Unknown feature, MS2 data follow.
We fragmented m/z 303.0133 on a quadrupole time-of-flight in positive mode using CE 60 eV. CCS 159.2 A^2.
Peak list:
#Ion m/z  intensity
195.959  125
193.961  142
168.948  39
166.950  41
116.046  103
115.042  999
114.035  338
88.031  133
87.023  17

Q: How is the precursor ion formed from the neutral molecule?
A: [M+H]+
Q: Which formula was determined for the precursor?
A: C14H12BrN2O+
Q: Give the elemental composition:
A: C14H11BrN2O
Q: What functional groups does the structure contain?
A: nitrile; benzene ring; pyridine; aryl bromide
Q: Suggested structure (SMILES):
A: Cc1cccn(Cc2ccc(C#N)cc2Br)c1=O
Q: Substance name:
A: 3-bromo-4-[(3-methyl-2-oxo-1,2-dihydropyridin-1-yl)methyl]benzonitrile
